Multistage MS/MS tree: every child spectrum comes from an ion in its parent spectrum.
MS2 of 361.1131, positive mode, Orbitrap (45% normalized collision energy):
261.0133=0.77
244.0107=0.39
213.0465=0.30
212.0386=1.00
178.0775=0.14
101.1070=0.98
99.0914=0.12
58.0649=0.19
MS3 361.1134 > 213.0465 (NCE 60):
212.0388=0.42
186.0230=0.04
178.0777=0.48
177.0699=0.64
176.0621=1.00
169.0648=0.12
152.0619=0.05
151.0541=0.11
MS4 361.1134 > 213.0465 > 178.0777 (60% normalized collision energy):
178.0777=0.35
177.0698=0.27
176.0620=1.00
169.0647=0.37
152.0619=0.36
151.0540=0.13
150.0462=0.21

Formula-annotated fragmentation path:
C19H22ClN2OS+ -(C5H12N2OS)-> C14H10Cl+ -(Cl)-> C14H10+
What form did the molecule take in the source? [M+H]+
What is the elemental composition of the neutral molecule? C19H21ClN2OS
Annotated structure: CN1CCN(C2Cc3ccccc3[S+]([O-])c3ccc(Cl)cc32)CC1
Record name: 1-(8-chloro-5-oxido-10,11-dihydrodibenzo[b,f]thiepin-10-yl)-4-methylpiperazine
